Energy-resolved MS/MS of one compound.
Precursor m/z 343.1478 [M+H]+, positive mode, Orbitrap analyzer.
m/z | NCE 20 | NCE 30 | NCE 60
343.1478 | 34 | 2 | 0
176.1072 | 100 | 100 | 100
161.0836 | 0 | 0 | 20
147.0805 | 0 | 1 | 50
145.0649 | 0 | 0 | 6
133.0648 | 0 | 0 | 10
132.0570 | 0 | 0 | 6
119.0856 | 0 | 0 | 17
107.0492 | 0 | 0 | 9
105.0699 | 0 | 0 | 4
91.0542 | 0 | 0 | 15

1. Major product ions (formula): 176.1072 C11H14NO+, 161.0836 C10H11NO+, 147.0805 C10H11O+, 133.0648 C9H9O+, 119.0856 C9H11+, 91.0542 C7H7+
2. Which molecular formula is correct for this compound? C19H22N2O2S
3. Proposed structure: CSc1cccc(NC(=O)CN2CCc3ccc(O)cc3CC2)c1
